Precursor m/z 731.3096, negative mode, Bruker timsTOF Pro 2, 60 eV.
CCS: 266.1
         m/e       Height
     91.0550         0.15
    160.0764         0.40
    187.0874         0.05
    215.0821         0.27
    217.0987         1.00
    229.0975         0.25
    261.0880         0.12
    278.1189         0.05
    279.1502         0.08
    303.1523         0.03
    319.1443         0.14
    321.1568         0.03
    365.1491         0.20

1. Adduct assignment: [2M-H]-
2. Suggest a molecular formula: C21H22N2O4
3. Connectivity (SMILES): CC(=O)N1CCc2cc(C(=O)N(CCc3ccccc3)CC(=O)O)ccc21
